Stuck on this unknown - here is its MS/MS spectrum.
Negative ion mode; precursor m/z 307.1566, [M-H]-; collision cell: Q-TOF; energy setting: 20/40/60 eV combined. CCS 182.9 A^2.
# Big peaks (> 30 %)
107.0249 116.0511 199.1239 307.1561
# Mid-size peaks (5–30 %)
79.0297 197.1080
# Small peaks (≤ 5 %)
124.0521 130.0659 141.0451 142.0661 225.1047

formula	C18H20N4O
smiles	O=C(Cc1ncc[nH]1)N1CCCCC1c1cc2ccccc2[nH]1
